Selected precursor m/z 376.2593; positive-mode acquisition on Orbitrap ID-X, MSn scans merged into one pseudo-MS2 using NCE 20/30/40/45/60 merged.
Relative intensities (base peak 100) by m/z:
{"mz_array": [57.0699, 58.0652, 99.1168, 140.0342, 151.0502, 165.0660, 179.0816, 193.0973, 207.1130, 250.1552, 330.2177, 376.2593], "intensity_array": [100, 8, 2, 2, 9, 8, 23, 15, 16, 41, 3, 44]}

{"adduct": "[M+H]+", "formula": "C21H33N3O3", "smiles": "C(=O)(OCC)c1ccc(N2CCCN(C(=O)C(C)C(CC)CC)CC2)nc1"}
